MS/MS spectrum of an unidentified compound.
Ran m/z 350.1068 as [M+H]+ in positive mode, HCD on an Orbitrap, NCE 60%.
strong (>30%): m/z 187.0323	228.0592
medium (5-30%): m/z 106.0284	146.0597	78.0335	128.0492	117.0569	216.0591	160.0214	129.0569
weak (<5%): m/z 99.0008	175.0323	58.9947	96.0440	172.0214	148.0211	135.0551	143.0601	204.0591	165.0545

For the [M+H]+ case the neutral comes to 350.1068 - 1.0073 = 349.0995 Da.
39 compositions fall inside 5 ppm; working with C18H15N5OS (-0.6 ppm; RDBE 14).
MS2 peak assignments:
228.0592 C12H10N3S+, loss of C6H6N2O
216.0591 C11H10N3S+, loss of C7H6N2O
106.0284 C6H4NO+, loss of C12H12N4S
78.0335 C5H4N+, loss of C13H12N4OS
The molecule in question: N-({2-METHYL-6-PHENYLIMIDAZO[2,1-B][1,3,4]THIADIAZOL-5-YL}METHYL)PYRIDINE-3-CARBOXAMIDE (C18H15N5OS), SMILES Cc1nn2c(CNC(=O)c3cccnc3)c(-c3ccccc3)nc2s1.
